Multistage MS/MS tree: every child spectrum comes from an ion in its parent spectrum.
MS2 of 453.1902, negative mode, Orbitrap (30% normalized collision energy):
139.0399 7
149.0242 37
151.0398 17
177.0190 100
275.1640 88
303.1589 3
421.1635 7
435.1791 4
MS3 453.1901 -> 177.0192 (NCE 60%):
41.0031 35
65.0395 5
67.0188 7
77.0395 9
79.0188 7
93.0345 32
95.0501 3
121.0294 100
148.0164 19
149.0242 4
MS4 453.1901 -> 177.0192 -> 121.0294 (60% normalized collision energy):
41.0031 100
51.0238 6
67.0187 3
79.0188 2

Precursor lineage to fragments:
C26H29O7- -(C17H24O3)-> C9H5O4- -(C2O2)-> C7H5O2-
adduct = [M-H]-
formula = C26H30O7
class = Flavonoids / Flavans
np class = Shikimates and Phenylpropanoids; Flavonoids; Dihydroflavonols
smiles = C=C(C)C(CC=C(C)C)Cc1c(O)cc(OC)c2c1OC(c1ccc(O)cc1O)C(O)C2=O
name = Kushenol I
reported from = Sophora flavescens, Megaselia flavescens, Gentiana straminea, Gentiana macrophylla
